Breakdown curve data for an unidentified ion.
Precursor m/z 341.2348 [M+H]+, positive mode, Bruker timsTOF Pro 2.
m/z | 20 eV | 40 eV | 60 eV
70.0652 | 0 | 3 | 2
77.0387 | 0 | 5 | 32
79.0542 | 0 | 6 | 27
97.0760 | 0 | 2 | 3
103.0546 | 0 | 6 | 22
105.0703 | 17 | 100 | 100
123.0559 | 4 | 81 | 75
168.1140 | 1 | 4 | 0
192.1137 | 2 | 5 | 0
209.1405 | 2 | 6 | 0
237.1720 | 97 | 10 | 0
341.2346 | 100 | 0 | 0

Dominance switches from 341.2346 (C20H29N4O+) to 105.0703 (C8H9+) across the collision energy range.
1. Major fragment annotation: 237.1720 C12H21N4O+; 123.0559 C6H7N2O+; 105.0703 C8H9+; 103.0546 C8H7+; 79.0542 C6H7+; 77.0387 C6H5+
2. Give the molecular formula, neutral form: C20H28N4O
3. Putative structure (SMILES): CCN(C(=O)c1cc(C)nn1C)C1CCN(C(C)c2ccccc2)C1
